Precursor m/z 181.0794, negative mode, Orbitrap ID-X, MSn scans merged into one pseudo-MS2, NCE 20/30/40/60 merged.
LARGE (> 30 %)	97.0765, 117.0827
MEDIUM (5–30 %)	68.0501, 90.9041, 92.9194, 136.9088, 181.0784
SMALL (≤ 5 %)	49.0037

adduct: [M-H]-
candidate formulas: C6H12F2N2O2 (0.0 ppm), C11H15Cl (+2.5 ppm), C7H16FO2P (-2.8 ppm), C8H16ClFO (-3.8 ppm)
formula: C6H12F2N2O2
class: Carboxylic acids and derivatives / Amino acids, peptides, and analogues
groups: carboxylic acid; primary amine
smiles: NCCCC(N)(C(=O)O)C(F)F
name: Eflornithine
